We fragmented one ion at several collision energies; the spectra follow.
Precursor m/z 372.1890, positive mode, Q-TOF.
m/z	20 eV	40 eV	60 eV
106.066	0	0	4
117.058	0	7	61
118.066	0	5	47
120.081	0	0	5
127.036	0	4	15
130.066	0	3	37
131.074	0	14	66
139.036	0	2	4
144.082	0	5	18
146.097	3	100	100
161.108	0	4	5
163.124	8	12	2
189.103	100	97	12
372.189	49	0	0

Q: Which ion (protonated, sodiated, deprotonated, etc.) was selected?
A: [M+H]+
Q: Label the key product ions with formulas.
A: 189.103 C11H13N2O+, 127.036 C7H5F2+
Q: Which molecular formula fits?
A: C21H23F2N3O
Q: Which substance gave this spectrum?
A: N-{[1-(2,4-difluorophenyl)cyclopropyl]methyl}-4-(pyridin-2-yl)piperidine-1-carboxamide
Q: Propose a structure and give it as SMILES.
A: O=C(NCC1(c2ccc(F)cc2F)CC1)N1CCC(c2ccccn2)CC1
